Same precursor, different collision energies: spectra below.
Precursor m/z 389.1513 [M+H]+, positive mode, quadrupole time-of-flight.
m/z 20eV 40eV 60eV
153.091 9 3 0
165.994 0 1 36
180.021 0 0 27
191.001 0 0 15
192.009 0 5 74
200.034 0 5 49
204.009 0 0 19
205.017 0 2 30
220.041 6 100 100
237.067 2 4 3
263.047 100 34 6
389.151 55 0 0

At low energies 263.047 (C10H10F3N2OS+) dominates the spectrum; 220.041 (C9H9F3NS+) does so at high energies.
Q: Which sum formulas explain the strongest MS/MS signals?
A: 263.047 C10H10F3N2OS+, 220.041 C9H9F3NS+, 205.017 C8H6F3NS+, 204.009 C8H5F3NS+, 200.034 C9H8F2NS+, 192.009 C7H5F3NS+, 191.001 C7H4F3NS+, 165.994 C5H3F3NS+
Q: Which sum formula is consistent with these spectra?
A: C18H23F3N2O2S
Q: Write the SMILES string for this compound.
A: C=C(C)C1OCCCC1C(=O)N1CCC(c2nc(C(F)(F)F)cs2)CC1
